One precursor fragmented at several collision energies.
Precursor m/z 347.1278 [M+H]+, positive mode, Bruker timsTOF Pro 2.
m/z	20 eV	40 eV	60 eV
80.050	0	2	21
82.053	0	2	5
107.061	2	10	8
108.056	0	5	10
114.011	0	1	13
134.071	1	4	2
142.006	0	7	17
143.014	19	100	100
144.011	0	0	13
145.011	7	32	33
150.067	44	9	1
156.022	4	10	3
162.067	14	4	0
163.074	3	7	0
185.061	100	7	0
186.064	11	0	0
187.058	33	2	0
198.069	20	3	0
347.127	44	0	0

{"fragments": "198.069 C10H13ClNO+; 162.067 C8H8N3O+; 156.022 C7H7ClNO+; 150.067 C7H8N3O+; 142.006 C6H5ClNO+; 114.011 C5H5ClN+", "formula": "C17H19ClN4O2", "smiles": "CCCOc1ccc(Cl)cc1NCc1cc(-c2cnn(C)c2)no1", "name": "5-chloro-N-{[3-(1-methyl-1H-pyrazol-4-yl)-1,2-oxazol-5-yl]methyl}-2-propoxyaniline"}
